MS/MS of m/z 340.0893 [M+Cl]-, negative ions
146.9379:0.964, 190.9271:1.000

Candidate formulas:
C15H19N3O2S (+0.3 ppm), C8H19N9S2 (-1.9 ppm), C10H22F3N3S2 (-2.7 ppm), C9H22Cl2FN5O (+4.4 ppm); 19 CHNOPSFCl formulas within 5 ppm
State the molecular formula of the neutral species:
C15H19N3O2S
MS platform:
Orbitrap ID-X
Energy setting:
20% (normalized)
